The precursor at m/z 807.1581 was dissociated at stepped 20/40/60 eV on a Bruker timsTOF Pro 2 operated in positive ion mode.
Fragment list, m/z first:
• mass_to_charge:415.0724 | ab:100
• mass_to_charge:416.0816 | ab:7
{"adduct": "[2M+Na]+", "formula": "C21H16N2O4S", "fragments": "415.0724 C21H16N2NaO4S+"}
